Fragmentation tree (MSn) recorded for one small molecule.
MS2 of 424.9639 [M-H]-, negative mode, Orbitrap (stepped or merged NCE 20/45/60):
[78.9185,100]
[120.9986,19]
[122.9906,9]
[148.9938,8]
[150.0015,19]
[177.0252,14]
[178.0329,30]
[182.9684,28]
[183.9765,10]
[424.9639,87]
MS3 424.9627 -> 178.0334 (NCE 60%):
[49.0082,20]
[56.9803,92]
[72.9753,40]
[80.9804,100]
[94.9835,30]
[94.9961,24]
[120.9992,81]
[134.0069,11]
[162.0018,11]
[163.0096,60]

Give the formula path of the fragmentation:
C16H14BrN2O3S2- -(C7H6BrNO2S)-> C9H8NOS-
1. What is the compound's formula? C16H15BrN2O3S2
2. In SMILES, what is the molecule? CCc1cc(-c2csc(S(=O)(=O)Nc3ccc(C)cc3Br)c2)on1
3. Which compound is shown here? N-(2-bromo-4-methylphenyl)-4-(3-ethyl-1,2-oxazol-5-yl)thiophene-2-sulfonamide
